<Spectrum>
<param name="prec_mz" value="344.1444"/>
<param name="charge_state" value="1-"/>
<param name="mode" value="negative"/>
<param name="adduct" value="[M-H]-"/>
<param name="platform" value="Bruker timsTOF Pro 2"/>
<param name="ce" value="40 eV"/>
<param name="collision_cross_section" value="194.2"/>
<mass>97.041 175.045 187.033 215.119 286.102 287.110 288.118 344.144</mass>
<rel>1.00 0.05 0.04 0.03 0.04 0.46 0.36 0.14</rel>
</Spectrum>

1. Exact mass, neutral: 345.1511
2. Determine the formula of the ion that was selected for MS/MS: C18H22N3O2S-
3. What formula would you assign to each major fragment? 288.118 C15H18N3OS-; 286.102 C15H16N3OS-; 187.033 C10H7N2S-; 175.045 C10H9NS-
4. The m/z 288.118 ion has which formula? C15H18N3OS-
5. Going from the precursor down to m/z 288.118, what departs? C3H4O
6. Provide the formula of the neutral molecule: C18H23N3O2S
7. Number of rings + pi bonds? 9
8. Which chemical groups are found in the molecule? amide; benzene ring; thiazole
9. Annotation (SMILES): C(C)C(=O)Nc1nc(-c2ccc(CCC(C)NC(C)=O)cc2)cs1
10. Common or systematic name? N-{4-[4-(3-acetamidobutyl)phenyl]-1,3-thiazol-2-yl}propanamide
